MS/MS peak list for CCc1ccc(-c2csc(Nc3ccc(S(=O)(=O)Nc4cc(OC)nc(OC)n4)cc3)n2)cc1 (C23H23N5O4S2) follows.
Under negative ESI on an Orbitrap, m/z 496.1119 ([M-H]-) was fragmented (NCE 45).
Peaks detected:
(66.0093,5), (92.0248,14), (117.0454,13), (122.0355,75), (153.0537,64), (154.0617,5), (278.0883,7), (279.0961,100), (496.1151,10)
